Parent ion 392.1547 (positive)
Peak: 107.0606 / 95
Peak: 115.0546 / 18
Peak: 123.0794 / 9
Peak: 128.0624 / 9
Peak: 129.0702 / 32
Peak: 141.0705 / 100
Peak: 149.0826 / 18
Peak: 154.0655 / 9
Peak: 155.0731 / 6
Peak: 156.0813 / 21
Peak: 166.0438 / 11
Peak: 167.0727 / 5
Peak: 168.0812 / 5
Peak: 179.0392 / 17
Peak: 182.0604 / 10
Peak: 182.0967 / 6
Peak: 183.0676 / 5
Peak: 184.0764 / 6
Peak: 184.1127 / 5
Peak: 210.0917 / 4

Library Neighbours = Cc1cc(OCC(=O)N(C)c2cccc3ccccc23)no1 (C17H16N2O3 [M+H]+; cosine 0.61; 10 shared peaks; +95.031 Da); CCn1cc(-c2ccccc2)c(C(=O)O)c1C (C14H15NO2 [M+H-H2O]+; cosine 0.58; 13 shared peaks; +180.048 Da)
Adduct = [M+H]+
Formula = C21H21N5OS
Fragments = 182.0604 C12H8NO+; 179.0392 C7H7N4S+; 156.0813 C11H10N+; 154.0655 C11H8N+; 149.0826 C7H9N4+; 141.0705 C11H9+; 129.0702 C10H9+; 128.0624 C10H8+
Smiles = CCN(C(=O)CSc1nnc2nc(C)cc(C)n12)c1cccc2ccccc12
Instrument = Bruker timsTOF Pro 2
Collision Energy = 60 eV
Ccs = 193.9
